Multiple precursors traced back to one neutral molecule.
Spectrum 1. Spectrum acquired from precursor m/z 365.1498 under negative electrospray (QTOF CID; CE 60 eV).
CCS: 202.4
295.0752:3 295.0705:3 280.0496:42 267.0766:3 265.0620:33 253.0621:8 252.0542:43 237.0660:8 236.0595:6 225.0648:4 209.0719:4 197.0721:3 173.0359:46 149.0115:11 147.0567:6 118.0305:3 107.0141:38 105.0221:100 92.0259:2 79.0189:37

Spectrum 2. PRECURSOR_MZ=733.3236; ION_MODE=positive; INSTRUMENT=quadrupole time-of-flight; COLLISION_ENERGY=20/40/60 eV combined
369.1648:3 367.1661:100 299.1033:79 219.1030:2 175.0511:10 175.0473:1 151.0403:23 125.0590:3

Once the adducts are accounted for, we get 366.1571 from 365.1498 as [M-H]-, 366.1582 from 733.3236 as [2M+H]+.
{"formula": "C21H22N2O4", "fragments": "from the [M-H]- precursor, 280.0496 C15H8N2O4-; 265.0620 C15H9N2O3-; 252.0542 C14H8N2O3-; 237.0660 C14H9N2O2-; 173.0359 C9H5N2O2-", "smiles": "COc1cc(C(=O)Nc2ccc3c(c2)C(=O)NC3)ccc1OC1CCCC1", "name": "4-(cyclopentyloxy)-3-methoxy-N-(3-oxo-2,3-dihydro-1H-isoindol-5-yl)benzamide"}
